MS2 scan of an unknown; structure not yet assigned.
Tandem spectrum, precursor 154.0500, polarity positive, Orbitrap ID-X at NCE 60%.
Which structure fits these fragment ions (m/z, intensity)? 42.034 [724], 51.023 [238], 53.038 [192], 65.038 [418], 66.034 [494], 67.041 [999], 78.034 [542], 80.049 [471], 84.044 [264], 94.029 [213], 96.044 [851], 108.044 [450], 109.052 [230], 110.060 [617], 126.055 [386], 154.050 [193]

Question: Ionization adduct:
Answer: [M+H]+
Question: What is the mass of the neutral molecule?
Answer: 153.0426
Question: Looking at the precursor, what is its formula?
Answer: C7H8NO3+
Question: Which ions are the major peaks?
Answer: 110.060 C6H8NO+, 96.044 C5H6NO+, 78.034 C5H4N+, 67.041 C4H5N+, 66.034 C4H4N+
Question: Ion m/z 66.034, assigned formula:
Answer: C4H4N+
Question: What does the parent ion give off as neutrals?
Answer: CO2 (carbon dioxide) to 110.060
Question: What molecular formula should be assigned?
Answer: C7H7NO3
Question: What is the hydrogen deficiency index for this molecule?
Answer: 5
Question: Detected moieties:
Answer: carboxylic acid; pyridine
Question: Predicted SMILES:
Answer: O=c1cc(C(=O)O)ccn1C
Question: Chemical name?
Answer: 1-methyl-2-oxo-1,2-dihydropyridine-4-carboxylic acid
